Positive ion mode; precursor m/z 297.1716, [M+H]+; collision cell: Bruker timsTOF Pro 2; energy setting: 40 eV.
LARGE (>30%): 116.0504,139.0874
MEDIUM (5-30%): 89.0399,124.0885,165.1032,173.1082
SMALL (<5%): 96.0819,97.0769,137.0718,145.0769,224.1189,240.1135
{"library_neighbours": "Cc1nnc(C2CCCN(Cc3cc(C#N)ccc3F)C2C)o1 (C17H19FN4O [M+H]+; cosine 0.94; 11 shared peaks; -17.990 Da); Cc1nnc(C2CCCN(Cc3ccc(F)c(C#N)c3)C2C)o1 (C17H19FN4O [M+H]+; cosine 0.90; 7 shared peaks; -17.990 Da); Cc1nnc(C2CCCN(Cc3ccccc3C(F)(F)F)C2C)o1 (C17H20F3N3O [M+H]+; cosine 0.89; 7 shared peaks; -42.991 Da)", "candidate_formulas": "C9H22ClFN8 (+1.1 ppm), C17H20N4O (+2.1 ppm), C15H25N2O2P (-3.5 ppm); 20 CHNOPSFCl formulas within 10 ppm", "formula": "C17H20N4O", "smiles": "Cc1nnc(C2CCCN(Cc3ccccc3C#N)C2C)o1"}
